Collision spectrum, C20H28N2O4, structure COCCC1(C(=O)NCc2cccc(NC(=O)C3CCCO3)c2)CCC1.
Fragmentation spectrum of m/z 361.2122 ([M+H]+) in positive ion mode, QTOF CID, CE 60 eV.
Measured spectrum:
77.0396 22 C6H5+
79.0553 94 C6H7+
81.0708 100 C6H9+
91.0553 50 C7H7+
93.0578 8 C6H7N+
106.0660 82 C7H8N+
108.0817 27 C7H10N+
117.0582 5 C8H7N+
120.0812 18 C8H10N+
130.0660 22 C9H8N+
131.0865 10
132.0822 14 C9H10N+
133.0528 8 C8H7NO+
134.0610 47 C8H8NO+
143.0740 27 C10H9N+
148.0766 14 C9H10NO+
158.0610 8 C10H8NO+
158.0970 10 C11H12N+
175.0992 6 C11H13NO+
176.1079 63 C11H14NO+
CCS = 190.1
